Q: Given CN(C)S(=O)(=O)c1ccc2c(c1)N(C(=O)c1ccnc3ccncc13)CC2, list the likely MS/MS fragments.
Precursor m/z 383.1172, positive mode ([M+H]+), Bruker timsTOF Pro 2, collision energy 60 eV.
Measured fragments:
M (5-30%) | 245.072 [C16H9N2O+]; 229.076; 102.034; 159.056 [C9H7N2O+]; 246.087; 103.042; 219.092; 274.097 [C17H12N3O+]; 230.075; 203.062; 275.104; 218.084
S (>30%) | 129.045 [C8H5N2+]; 130.053 [C8H6N2+]; 157.040 [C9H5N2O+]; 247.087
